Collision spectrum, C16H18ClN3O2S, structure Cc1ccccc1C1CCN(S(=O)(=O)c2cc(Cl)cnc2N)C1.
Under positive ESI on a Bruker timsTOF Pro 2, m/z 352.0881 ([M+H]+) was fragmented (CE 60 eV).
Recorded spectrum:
91.0548   22% <C7H7+>
92.0376   23% <C5H4N2+>
99.9954   57%
105.0706   26% <C8H9+>
111.9955   26% <C5H3ClN+>
115.0552   20% <C9H7+>
117.0708   21% <C9H9+>
127.0069   100% <C5H4ClN2+>
128.0632   48% <C10H8+>
130.0754   24%
131.0865   19% <C10H11+>
132.0843   11%
143.0865   18% <C11H11+>
145.0173   13%
145.0890   11% <C10H11N+>
160.1130   25% <C11H14N+>
Collision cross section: 172.1
